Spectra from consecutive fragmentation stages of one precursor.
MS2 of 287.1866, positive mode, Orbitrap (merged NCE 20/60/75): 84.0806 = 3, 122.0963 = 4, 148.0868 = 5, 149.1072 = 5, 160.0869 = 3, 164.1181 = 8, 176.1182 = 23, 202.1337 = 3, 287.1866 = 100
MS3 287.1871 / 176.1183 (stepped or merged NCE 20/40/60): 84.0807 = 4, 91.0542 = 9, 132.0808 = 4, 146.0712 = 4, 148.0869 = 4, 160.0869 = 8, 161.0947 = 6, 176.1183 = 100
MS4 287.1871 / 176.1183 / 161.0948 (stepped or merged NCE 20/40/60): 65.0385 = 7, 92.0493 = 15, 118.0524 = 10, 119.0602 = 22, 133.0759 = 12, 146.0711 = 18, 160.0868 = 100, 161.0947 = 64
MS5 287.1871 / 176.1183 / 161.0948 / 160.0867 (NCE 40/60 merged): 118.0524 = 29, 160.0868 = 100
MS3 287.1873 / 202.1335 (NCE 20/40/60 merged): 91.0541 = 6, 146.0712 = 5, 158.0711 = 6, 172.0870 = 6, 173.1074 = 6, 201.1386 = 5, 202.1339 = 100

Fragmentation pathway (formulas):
C16H23N4O+, minus C6H9NO gives C10H14N3+, minus CH3 gives C9H11N3+, minus H gives C9H10N3+
C16H23N4O+, minus C4H7NO gives C12H16N3+
Adduct: [M+H]+
Formula: C16H22N4O
Smiles: O=C1CC2(CCN(c3ncnc4c3CCCCC4)C2)CN1
